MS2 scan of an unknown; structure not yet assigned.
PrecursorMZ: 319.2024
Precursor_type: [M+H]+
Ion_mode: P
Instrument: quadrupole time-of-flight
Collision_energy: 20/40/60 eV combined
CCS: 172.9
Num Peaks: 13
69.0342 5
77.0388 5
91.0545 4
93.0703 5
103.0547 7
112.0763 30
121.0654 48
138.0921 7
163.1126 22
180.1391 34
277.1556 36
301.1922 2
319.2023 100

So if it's [M+H]+, the molecule itself is 319.2024 - 1.0073 = 318.1951 Da.
Tolerance 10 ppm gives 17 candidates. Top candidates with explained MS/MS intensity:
C11H26N8OS +0.3 ppm, 78%
C18H26N2O3 +2.5 ppm, 100%
C12H27N6O2P +5.7 ppm, 97%
C11H23FN8O2 +7.3 ppm, 78%
C18H26N2O3 accounts for the largest share of fragment intensity and is selected (+2.5 ppm, RDBE 7).
MS2 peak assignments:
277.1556 C15H21N2O3+, loss of propene (C3H6)
180.1391 C11H18NO+, loss of C7H9NO2
163.1126 C11H15O+, loss of C7H12N2O2
138.0921 C8H12NO+, loss of C10H15NO2
121.0654 C8H9O+, loss of C10H18N2O2
112.0763 C6H10NO+, loss of C12H17NO2
103.0547 C8H7+, loss of C10H20N2O3
77.0388 C6H5+, loss of C12H22N2O3; phenyl
69.0342 C4H5O+, loss of C14H22N2O2
What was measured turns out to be CCCOc1cccc(CCNC(=O)C2CC(C)CC(=O)N2)c1, i.e. C18H26N2O3.
